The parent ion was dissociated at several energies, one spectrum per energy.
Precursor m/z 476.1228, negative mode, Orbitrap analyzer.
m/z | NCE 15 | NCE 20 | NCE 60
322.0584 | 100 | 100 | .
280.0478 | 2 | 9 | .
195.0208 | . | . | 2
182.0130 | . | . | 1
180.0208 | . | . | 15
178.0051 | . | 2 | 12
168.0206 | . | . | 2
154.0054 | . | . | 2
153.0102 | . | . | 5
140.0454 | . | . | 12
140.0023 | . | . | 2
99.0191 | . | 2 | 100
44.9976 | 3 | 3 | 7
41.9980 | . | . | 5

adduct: [M+HCOO]-
formula: C21H22ClN3O5
smiles: O=C(CNC(=O)OCc1ccccc1)NCCN1Cc2cc(Cl)ccc2OCC1=O
